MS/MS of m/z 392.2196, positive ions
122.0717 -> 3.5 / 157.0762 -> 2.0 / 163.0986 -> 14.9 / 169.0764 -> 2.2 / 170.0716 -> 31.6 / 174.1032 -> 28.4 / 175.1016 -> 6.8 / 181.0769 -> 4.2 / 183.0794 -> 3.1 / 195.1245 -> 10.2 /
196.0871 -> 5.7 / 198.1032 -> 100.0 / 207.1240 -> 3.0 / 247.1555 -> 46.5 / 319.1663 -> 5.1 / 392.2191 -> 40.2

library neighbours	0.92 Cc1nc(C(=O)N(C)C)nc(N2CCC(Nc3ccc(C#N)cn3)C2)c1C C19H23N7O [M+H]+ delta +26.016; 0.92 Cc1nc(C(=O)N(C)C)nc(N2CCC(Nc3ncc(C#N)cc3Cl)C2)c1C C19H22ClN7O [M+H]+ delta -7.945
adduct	[M+H]+
neutral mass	391.2121
formula	C21H25N7O
fragments	247.1555 C13H19N4O+, 198.1032 C12H12N3+, 174.1032 C10H12N3+, 170.0716 C10H8N3+, 163.0986 C8H11N4+
groups	amide, pyridine, pyrrolidine, pyrimidine
smiles	n1c(C(=O)N(C)C)nc(N2CCC(Nc3nccc4ccncc34)C2)c(C)c1C
instrument	Bruker timsTOF Pro 2
collision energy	40 eV
ccs	193.1
